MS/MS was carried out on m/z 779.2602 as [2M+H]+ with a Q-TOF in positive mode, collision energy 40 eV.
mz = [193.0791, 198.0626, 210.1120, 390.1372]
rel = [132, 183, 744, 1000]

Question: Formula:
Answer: C18H22F3NO3S
Question: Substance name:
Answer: N-(2,2-dioxo-3,4-dihydro-1H-2lambda6-benzothiopyran-4-yl)-2-[4-(trifluoromethyl)cyclohexyl]acetamide
Question: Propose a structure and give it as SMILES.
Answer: O=C(CC1CCC(C(F)(F)F)CC1)NC1CS(=O)(=O)Cc2ccccc21
